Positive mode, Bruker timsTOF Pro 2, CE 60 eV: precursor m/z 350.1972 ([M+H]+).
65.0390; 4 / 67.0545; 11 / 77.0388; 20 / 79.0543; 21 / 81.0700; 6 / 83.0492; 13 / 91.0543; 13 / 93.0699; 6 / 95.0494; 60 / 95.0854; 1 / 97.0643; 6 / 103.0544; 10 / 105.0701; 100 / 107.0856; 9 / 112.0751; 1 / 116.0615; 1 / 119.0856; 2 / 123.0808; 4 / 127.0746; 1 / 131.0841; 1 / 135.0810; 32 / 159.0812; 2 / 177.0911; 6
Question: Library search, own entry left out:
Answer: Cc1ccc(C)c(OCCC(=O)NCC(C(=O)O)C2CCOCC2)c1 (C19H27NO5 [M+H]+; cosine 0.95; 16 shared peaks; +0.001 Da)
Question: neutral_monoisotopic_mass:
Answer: 349.1889
Question: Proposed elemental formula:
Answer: C19H27NO5
Question: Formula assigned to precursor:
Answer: C19H28NO5+
Question: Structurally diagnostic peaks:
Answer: 77.0388 = phenyl
Question: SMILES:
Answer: c1ccc(OCCC(=O)NCC(C(=O)O)C2CCOCC2)c(C)c1C
Question: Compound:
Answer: 3-[3-(2,3-dimethylphenoxy)propanamido]-2-(oxan-4-yl)propanoic acid
